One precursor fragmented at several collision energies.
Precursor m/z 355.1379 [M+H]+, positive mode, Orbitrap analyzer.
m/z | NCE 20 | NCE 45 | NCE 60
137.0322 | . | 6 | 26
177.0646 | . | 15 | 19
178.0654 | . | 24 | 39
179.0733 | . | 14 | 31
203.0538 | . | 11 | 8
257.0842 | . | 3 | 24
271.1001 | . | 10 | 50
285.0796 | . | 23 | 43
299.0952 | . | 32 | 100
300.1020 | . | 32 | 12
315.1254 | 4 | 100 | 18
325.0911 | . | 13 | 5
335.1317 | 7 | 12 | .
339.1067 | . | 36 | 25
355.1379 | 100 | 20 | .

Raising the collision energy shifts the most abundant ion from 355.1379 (C16H18F3N4O2+) to 299.0952 (C15H12FN4O2+).
Fragments: 339.1067 C15H14F3N4O2+; 335.1317 C16H17F2N4O2+; 325.0911 C14H12F3N4O2+; 315.1254 C16H16FN4O2+; 300.1020 C15H13FN4O2+; 299.0952 C15H12FN4O2+; 285.0796 C14H10FN4O2+; 203.0538 C7H6F3N4+
Formula: C16H17F3N4O2
Smiles: COc1ccc(Nc2ncc(C(F)(F)F)c(NC3CC3)n2)cc1OC
